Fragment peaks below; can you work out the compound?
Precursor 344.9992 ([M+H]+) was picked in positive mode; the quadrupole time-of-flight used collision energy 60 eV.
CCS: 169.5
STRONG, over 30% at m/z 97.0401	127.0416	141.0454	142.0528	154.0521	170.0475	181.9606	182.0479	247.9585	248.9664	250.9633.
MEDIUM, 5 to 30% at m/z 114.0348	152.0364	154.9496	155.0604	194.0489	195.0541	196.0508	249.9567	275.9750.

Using [M+H]+, the arithmetic 344.9992 - 1.0073 gives 343.9919 Da for M.
Allowing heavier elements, C14H9BrN4O2 fits at +3.0 ppm (RDBE 12).
What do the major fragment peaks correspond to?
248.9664 C10H6BrN2O+, loss of C4H4N2O
247.9585 C10H5BrN2O+, loss of C4H5N2O
170.0475 C10H6N2O+, loss of C4H4BrN2O
154.0521 C10H6N2+, loss of C4H4BrN2O2
142.0528 C9H6N2+, loss of C5H4BrN2O2
141.0454 C9H5N2+, loss of C5H5BrN2O2
97.0401 C4H5N2O+, loss of C10H5BrN2O
Annotated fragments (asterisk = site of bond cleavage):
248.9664 *n1cc(C#N)c(=O)c2cc(Br)ccc21
247.9585 *n1cc(C#N)c(=O)c2cc(Br)ccc21
170.0475 *c1ccc2c(c1)c(=O)c(C#N)cn2*
97.0401 *Cc1noc(C)n1
Formula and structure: C14H9BrN4O2; c12cc(Br)ccc1n(Cc1noc(C)n1)cc(C#N)c2=O
